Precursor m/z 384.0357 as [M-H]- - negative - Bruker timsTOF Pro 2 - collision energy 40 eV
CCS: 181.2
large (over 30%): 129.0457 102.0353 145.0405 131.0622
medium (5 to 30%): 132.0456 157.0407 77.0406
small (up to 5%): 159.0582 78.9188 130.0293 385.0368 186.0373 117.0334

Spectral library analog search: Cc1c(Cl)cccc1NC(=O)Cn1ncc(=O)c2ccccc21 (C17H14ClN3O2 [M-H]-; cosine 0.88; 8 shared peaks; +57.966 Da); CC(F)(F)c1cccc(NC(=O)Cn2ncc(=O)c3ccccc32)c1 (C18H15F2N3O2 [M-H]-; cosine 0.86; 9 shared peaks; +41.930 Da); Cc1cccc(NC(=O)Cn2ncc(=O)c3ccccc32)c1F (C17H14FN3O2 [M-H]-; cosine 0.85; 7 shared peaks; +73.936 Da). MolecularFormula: C18H16BrN3O2. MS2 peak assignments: 157.0407 C9H5N2O-; 145.0405 C8H5N2O-; 131.0622 C8H7N2-; 129.0457 C8H5N2-; 77.0406 C6H5-. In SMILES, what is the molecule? c12ccccc1c(=O)cnn2CC(=O)NC(C)c1ccc(Br)cc1.
